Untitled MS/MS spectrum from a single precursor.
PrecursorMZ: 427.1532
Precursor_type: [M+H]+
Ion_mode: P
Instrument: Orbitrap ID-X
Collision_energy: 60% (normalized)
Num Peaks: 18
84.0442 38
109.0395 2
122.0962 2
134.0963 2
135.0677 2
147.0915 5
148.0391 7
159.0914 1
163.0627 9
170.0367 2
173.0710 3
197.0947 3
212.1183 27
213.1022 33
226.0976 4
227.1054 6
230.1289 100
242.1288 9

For [M+H]+ the neutral molecule weighs 427.1532 - 1.0073 = 426.1459.
Accurate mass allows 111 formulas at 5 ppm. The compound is C22H23ClN4O3 (+0.1 ppm, 13 rings plus double bonds).
Working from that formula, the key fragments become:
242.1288 C14H16N3O+, loss of C8H8ClNO2
230.1289 C13H16N3O+, loss of C9H8ClNO2
226.0976 C13H12N3O+, loss of C9H12ClNO2
213.1022 C13H13N2O+, loss of C9H11ClN2O2
212.1183 C13H14N3+, loss of C9H10ClNO3
148.0391 C8H6NO2+, loss of C14H18ClN3O
This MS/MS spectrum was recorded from COc1ccc(NC(=O)Cn2c(Nc3cc(C)cc(C)c3)nc(C)cc2=O)cc1Cl, which has the formula C22H23ClN4O3.
